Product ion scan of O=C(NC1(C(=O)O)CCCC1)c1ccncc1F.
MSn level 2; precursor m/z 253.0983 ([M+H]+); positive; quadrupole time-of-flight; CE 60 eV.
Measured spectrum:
71.0291, 4%
78.0338, 12%
96.0245, 7%
97.0326, 22%
98.0404, 100%
111.0482, 10%
114.0360, 3%
117.0579, 2%
131.0613, 10%
138.0712, 3%
141.0466, 2%
144.0686, 3%
157.0769, 3%
159.0923, 25%
